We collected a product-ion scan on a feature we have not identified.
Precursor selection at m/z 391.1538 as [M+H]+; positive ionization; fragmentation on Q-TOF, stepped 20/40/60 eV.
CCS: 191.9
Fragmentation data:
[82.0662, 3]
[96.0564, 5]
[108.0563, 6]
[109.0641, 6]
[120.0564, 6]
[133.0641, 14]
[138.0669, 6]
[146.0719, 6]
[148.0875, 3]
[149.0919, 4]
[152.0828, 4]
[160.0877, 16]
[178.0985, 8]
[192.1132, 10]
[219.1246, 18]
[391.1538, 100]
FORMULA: C19H23ClN4O3
GROUPS: amide, methoxy, aniline nitrogen, benzene ring, pyrrolidine, pyrimidine, aryl chloride
SMILES: COC1CC(CNC(=O)COc2ccc(Cl)cc2C)N(c2ccncn2)C1
